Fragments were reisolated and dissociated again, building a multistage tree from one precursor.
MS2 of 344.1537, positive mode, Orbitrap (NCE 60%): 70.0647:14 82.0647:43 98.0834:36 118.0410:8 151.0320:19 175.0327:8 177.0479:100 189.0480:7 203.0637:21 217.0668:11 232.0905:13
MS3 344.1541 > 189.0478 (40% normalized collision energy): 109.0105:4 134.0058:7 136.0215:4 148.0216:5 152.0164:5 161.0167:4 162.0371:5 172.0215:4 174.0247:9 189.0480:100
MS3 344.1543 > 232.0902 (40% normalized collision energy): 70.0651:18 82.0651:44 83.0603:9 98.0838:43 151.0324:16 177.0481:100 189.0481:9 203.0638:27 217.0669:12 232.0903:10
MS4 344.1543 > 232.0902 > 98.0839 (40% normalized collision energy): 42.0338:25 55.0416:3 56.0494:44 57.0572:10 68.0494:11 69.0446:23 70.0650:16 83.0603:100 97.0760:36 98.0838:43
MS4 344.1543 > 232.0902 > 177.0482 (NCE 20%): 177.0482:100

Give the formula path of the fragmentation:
C17H22N5OS+ -(C7H13N3O)-> C10H9N2S+
C17H22N5OS+ -(C5H8N2O)-> C12H14N3S+ -(C7H4NS)-> C5H10N2+
C17H22N5OS+ -(C5H8N2O)-> C12H14N3S+ -(C3H5N)-> C9H9N2S+
1. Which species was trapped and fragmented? [M+H]+
2. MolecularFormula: C17H21N5OS
3. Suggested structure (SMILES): CC(C)c1noc(CN2CCN(c3nsc4ccccc34)CC2)n1
